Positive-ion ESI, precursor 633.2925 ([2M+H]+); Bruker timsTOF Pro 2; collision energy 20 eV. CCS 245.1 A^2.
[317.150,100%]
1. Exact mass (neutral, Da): 316.1423
2. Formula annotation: C17H20N2O4
3. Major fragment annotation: 317.150 C17H21N2O4+
